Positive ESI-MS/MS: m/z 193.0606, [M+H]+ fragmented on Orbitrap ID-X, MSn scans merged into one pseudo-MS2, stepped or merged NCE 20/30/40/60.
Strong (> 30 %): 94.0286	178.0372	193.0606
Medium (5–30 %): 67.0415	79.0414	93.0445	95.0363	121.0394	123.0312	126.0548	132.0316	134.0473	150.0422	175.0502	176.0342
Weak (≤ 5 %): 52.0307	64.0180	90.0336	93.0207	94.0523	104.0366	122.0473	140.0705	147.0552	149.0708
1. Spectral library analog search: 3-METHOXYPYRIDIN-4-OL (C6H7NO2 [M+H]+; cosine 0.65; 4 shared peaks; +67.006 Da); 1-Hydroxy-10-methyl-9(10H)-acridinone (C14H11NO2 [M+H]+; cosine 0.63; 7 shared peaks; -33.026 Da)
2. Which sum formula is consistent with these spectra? C9H8N2O3
3. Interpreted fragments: 178.0372 C8H6N2O3+, 176.0342 C9H6NO3+, 175.0502 C9H7N2O2+, 150.0422 C7H6N2O2+, 149.0708 C8H9N2O+, 147.0552 C8H7N2O+, 134.0473 C7H6N2O+, 132.0316 C7H4N2O+
4. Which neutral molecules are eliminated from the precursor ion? CH3 (a methyl radical) to 178.0372, H3N (ammonia) to 176.0342, H2O (water) to 175.0502, CO2 (carbon dioxide) to 149.0708
5. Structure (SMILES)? c1nn2c(OC)cccc2c1C(=O)O
